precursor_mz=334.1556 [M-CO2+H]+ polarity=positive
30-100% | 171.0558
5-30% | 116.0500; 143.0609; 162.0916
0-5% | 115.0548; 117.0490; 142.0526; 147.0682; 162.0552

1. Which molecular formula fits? C18H20FN3O5
2. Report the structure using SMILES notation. Cc1ccc(-c2noc(CCC(=O)N3CCOC(CC(=O)O)C3)n2)cc1F
3. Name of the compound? 2-(4-{3-[3-(3-fluoro-4-methylphenyl)-1,2,4-oxadiazol-5-yl]propanoyl}morpholin-2-yl)acetic acid
4. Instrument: Bruker timsTOF Pro 2
5. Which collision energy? 40 eV
6. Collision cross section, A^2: 181.0
